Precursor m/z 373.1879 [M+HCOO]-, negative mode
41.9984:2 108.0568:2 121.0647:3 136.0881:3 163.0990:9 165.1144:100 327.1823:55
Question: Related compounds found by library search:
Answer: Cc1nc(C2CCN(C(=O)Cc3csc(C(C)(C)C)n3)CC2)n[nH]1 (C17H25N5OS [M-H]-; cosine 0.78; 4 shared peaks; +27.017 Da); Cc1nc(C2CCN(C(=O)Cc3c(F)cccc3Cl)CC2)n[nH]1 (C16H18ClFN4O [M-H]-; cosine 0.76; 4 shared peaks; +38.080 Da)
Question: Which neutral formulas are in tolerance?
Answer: C18H24N4O2 (-0.7 ppm), C15H28ClF3N2 (+1.2 ppm), C10H28N6O4S (+1.3 ppm), C12H30Cl2N6 (-3.7 ppm); 16 CHNOPSFCl formulas within 5 ppm
Question: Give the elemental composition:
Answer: C18H24N4O2
Question: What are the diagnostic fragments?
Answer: 41.9984 = cyanate
Question: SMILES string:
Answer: COc1cccc(CCC(=O)N2CCC(c3n[nH]c(C)n3)CC2)c1
Question: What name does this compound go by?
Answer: 3-(3-METHOXYPHENYL)-1-[4-(5-METHYL-4H-1,2,4-TRIAZOL-3-YL)PIPERIDIN-1-YL]PROPAN-1-ONE
Question: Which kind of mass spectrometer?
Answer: Orbitrap ID-X, MSn scans merged into one pseudo-MS2
Question: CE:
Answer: NCE 15/20/40/60 merged
